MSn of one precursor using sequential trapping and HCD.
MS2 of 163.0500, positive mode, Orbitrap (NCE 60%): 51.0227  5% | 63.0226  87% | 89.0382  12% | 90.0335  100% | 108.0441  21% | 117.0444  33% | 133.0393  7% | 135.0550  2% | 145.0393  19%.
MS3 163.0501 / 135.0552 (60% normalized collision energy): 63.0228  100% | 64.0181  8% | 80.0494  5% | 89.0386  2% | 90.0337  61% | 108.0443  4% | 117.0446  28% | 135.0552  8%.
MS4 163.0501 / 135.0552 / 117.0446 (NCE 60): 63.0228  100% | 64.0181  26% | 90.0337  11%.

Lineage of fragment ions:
C8H7N2O2+, minus CO gives C7H7N2O+, minus H2O gives C7H5N2+
Adduct	[M+H]+
Formula	C8H6N2O2
Smiles	c1cc2cccnn2c1C(=O)O
